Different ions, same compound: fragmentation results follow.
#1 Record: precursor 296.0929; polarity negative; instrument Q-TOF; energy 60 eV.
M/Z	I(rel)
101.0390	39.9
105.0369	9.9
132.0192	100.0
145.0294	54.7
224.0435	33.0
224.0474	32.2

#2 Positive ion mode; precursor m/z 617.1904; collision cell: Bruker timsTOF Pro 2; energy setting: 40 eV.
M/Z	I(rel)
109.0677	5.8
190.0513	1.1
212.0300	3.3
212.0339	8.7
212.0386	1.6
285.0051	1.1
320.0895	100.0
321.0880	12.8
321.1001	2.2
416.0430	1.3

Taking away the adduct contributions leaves 297.1002 from 296.0929 as [M-H]-, 297.1006 from 617.1904 as [2M+Na]+.
Anyone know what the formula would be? C17H15NO4
Label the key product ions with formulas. from the [M-H]- precursor, 145.0294 C9H5O2-; 101.0390 C8H5-
Best-matching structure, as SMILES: Cc1ccc(C(C)NC(=O)c2cc(=O)c3ccccc3o2)o1
